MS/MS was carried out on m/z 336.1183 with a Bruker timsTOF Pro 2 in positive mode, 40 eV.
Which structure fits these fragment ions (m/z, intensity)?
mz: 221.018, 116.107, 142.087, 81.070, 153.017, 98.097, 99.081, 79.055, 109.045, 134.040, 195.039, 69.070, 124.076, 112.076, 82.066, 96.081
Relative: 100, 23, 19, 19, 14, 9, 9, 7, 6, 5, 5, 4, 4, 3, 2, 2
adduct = [M+H]+
precursor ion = C16H19FN3O2S+
formula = C16H18FN3O2S
smiles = O=C(Nc1ncc(-c2ccccc2F)s1)N1CCC(CO)CC1
name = N-[5-(2-fluorophenyl)-1,3-thiazol-2-yl]-4-(hydroxymethyl)piperidine-1-carboxamide
